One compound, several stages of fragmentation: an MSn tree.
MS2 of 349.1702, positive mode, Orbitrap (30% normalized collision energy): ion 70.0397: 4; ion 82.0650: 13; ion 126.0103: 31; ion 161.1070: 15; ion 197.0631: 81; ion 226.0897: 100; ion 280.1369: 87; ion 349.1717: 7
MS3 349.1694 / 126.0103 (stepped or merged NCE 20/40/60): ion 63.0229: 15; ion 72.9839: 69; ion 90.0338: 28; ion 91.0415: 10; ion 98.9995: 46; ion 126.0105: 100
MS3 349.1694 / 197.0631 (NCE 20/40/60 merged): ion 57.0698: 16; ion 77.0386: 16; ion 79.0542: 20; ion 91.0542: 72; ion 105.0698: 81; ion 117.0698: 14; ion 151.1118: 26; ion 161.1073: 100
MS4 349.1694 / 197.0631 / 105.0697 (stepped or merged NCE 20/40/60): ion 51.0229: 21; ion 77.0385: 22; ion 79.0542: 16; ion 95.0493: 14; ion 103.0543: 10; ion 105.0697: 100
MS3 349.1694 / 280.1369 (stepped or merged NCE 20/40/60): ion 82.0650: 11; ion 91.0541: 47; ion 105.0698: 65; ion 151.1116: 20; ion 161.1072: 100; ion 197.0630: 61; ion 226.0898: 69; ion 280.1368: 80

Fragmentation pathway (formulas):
C17H25N4O2S+, minus C7H12N4 gives C10H13O2S+
C17H25N4O2S+, minus C2H3N3 gives C15H22NO2S+
Which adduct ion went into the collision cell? [M+H]+
Molecular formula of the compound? C17H24N4O2S
Annotated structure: CC(C)(C)c1ccc(S(=O)(=O)N2CCC(n3nccn3)CC2)cc1
